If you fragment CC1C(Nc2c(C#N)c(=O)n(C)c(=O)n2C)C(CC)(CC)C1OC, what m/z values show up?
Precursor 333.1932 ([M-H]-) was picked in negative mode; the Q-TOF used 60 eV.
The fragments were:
+++ [>30%]: 105.046,79.031
++ [5-30%]: 64.008,78.036,189.042 [C8H5N4O2-],219.090 [C10H11N4O2-],177.042 [C7H5N4O2-],132.020 [C6H2N3O-],164.046 [C7H6N3O2-],231.088 [C11H11N4O2-],147.093,65.999,107.025 [C5H3N2O-],104.026 [C5H2N3-]
+ [<5%]: 175.027 [C7H3N4O2-],192.077 [C9H10N3O2-],165.042 [C6H5N4O2-],106.018,65.015,179.060
